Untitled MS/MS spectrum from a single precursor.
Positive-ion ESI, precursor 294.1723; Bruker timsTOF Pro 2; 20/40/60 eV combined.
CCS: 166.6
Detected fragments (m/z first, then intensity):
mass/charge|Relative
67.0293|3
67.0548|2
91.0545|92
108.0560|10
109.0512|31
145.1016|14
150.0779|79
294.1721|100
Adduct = [M+H]+
Formula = C17H19N5
Smiles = Cc1cc(NC2CCCC2c2ccccc2)n2ncnc2n1
Name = 5-methyl-N-[(1R,2S)-2-phenylcyclopentyl]-[1,2,4]triazolo[1,5-a]pyrimidin-7-amine
